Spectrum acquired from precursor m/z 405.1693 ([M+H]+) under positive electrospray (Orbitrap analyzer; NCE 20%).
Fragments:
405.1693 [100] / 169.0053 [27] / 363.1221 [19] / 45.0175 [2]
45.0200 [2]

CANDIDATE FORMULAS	C13H25ClN10OS (-0.4 ppm), C20H25ClN4O3 (+1.2 ppm), C19H30Cl2N2O3 (-3.3 ppm); 72 CHNOPSFCl formulas within 5 ppm
FORMULA	C20H25ClN4O3
RDBE	10
SMILES	CCCOc1cc(N2CCN(C(=O)c3cc(Cl)ccc3OC)CC2)nc(C)n1
